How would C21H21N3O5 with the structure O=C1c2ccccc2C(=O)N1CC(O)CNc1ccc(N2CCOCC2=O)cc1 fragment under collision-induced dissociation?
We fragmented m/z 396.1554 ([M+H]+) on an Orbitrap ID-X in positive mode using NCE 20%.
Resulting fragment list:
peak_list = [(204.0654,19),(231.1125,66),(378.1445,28),(396.1553,100)]
